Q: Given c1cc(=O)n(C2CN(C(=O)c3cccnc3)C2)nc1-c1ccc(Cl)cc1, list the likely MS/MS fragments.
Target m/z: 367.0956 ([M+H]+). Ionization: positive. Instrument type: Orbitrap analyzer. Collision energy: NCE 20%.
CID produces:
>30%: 161.071 [C9H9N2O+], 367.095 [C19H16ClN4O2+], 263.058
5-30%: 135.055 [C7H7N2O+], 207.032 [C10H8ClN2O+], 106.029 [C6H4NO+], 245.047 [C13H10ClN2O+]
<5%: 133.076 [C8H9N2+], 233.048 [C12H10ClN2O+]
